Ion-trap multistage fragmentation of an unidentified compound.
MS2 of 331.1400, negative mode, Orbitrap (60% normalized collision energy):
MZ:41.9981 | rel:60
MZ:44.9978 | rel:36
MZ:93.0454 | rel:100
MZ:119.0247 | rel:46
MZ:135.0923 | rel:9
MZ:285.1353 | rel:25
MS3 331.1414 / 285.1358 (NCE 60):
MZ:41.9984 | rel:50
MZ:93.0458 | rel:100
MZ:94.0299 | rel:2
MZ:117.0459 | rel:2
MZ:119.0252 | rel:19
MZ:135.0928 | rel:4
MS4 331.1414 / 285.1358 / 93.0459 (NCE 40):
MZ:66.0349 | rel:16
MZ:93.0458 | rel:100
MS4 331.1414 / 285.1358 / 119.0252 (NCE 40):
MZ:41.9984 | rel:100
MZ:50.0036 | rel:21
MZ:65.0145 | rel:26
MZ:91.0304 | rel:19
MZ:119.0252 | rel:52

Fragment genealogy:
C16H19N4O4-, minus CH2O2 gives C15H17N4O2-, minus C10H12N2O2 gives C5H5N2-
C16H19N4O4-, minus CH2O2 gives C15H17N4O2-, minus C9H14N2O gives C6H3N2O-
Determine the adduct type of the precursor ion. [M+HCOO]-
Predicted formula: C15H18N4O2
Give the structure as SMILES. Cn1cc(C(=O)Nc2ccncc2)c(C2CCOCC2)n1
So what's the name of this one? 1-methyl-3-(oxan-4-yl)-N-(pyridin-4-yl)-1H-pyrazole-4-carboxamide
